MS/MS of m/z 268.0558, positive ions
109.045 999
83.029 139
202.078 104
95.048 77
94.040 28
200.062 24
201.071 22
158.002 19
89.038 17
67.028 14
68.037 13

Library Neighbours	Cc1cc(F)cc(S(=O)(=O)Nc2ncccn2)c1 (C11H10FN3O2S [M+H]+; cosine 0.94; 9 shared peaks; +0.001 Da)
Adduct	[M+H]+
Neutral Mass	267.0478
Candidate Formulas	C13H14ClNOS (+0.2 ppm), C6H5F4N7O (-2.4 ppm), C11H10FN3O2S (+2.8 ppm), C6H11ClFN7S (+6.0 ppm), C8H14NO7P (-8.5 ppm); 34 CHNOPSFCl formulas within 10 ppm
Formula	C11H10FN3O2S
Fragments	109.045 C7H6F+
Groups	sulfonamide; benzene ring; pyrimidine; aryl fluoride
Smiles	Cc1c(F)cccc1S(=O)(=O)Nc1ncccn1
Instrument	Bruker timsTOF Pro 2
Collision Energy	40 eV
Ccs	153.1
